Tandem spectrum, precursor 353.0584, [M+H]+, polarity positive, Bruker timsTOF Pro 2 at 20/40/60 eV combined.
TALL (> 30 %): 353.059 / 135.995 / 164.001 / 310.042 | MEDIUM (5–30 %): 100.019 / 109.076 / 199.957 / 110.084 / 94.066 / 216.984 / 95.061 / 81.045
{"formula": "C13H13ClN6O2S", "smiles": "N#Cc1ccc(S(=O)(=O)NC2CCc3nnnn3CC2)cc1Cl"}
